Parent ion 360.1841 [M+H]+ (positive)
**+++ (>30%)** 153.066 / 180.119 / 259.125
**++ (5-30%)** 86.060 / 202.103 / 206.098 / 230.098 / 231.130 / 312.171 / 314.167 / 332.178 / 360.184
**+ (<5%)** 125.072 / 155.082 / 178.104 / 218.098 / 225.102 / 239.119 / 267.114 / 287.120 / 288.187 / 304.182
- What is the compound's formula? C18H22FN5O2
- For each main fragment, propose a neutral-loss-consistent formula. 206.098 C12H13FNO+; 180.119 C11H15FN+; 86.060 C4H8NO+
- Double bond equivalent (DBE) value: 10
- Canonical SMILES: CN(C)C(=O)Cn1cc(C(=O)N2CCCC2Cc2ccc(F)cc2)nn1
- Which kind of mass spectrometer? Bruker timsTOF Pro 2
- Which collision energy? 20 eV
- Collision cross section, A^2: 261.1
